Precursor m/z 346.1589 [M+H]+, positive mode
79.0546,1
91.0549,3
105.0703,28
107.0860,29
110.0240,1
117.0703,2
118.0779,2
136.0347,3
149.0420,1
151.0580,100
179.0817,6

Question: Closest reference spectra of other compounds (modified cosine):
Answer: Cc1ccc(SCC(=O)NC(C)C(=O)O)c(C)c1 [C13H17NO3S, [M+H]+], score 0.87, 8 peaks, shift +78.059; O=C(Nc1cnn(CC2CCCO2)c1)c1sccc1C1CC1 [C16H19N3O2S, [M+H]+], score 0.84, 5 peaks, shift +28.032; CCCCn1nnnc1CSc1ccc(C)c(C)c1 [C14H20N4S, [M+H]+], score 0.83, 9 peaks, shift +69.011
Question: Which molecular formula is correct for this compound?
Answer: C18H23N3O2S
Question: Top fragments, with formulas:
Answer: 151.0580 C9H11S+, 107.0860 C8H11+, 105.0703 C8H9+
Question: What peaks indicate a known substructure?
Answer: 91.0549 = benzyl/tropylium
Question: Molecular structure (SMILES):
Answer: Cc1nc(C(C)C)[nH]c(=O)c1C(=O)NCc1ccc(C)cc1SC
Question: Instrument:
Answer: Bruker timsTOF Pro 2
Question: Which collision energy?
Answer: 40 eV
Question: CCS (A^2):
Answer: 189.6
